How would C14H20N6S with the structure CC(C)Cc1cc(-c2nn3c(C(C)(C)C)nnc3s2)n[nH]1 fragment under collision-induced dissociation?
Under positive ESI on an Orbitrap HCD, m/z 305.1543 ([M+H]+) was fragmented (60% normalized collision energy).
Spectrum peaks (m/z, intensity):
INTENSE (above 30% of base peak): m/z 121.051 122.059 167.064
MODERATE (5-30%): m/z 57.070 [C4H9+] 66.034 [C4H4N+] 84.081 84.985 141.036 153.023 163.098 164.106 165.114 190.109 193.029 [C6H5N6S+] 249.092 [C10H13N6S+] 305.155 [C14H21N6S+]
